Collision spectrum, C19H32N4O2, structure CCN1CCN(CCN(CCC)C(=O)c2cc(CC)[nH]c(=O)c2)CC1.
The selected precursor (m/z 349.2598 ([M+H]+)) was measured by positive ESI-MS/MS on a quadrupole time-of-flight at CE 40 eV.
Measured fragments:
122.061/5,150.056/14,165.103/2,193.098/76,
235.145/100
CCS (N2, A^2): 193.0
